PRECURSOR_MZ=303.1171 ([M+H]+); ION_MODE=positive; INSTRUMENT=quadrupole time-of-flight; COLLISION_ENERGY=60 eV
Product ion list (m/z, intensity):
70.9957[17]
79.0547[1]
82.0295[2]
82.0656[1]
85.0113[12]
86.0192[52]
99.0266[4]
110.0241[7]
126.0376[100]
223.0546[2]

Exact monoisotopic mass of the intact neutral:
302.1089
Product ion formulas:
126.0376 C6H8NS+, 110.0241 C5H4NO2+
Any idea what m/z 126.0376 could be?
C6H8NS+
MolecularFormula:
C16H18N2O2S
Structural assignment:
Cc1nc(CN2C(=O)C3C4C=CC(CC4)C3C2=O)sc1C
